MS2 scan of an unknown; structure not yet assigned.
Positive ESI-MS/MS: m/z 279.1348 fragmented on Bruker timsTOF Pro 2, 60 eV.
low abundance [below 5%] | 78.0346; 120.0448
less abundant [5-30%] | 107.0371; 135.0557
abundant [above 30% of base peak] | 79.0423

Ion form [M+H]+; neutral M computed as 279.1348 - 1.0073 = 278.1275.
formula_candidates=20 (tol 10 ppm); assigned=C14H18N2O4; error=+3.1 ppm; rdbe=7
What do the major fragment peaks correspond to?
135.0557 C7H7N2O+, loss of C7H12O3
120.0448 C7H6NO+, loss of C7H13NO3
107.0371 C6H5NO+, loss of C8H14NO3
79.0423 C5H5N+, loss of C9H14NO4
78.0346 C5H4N+, loss of C9H15NO4
Annotation: O=C(NCC(C(=O)O)C1CCOCC1)c1ccncc1, C14H18N2O4
